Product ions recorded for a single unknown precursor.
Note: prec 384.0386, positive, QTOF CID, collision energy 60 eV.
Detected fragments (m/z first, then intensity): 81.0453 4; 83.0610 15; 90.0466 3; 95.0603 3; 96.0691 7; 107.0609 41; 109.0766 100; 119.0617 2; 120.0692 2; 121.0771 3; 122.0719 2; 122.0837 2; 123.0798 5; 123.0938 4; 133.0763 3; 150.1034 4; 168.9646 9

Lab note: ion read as [M+H]+, so M = 384.0386 - 1.0073 = 383.0313 Da.
Allowing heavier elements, C15H18BrN3O2S fits at +2.6 ppm (RDBE 8).
Explained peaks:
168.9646 C7H6Br+, loss of C8H13N3O2S
150.1034 C8H12N3+, loss of C7H7BrO2S
109.0766 C6H9N2+, loss of C9H10BrNO2S
107.0609 C6H7N2+, loss of C9H12BrNO2S
96.0691 C5H8N2+, loss of C10H11BrNO2S
83.0610 C4H7N2+, loss of C11H12BrNO2S
81.0453 C4H5N2+, loss of C11H14BrNO2S
Matched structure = 2-[1-(3-bromo-4-methylbenzenesulfonyl)pyrrolidin-3-yl]-1-methyl-1H-imidazole, C15H18BrN3O2S, Cc1ccc(S(=O)(=O)N2CCC(c3nccn3C)C2)cc1Br
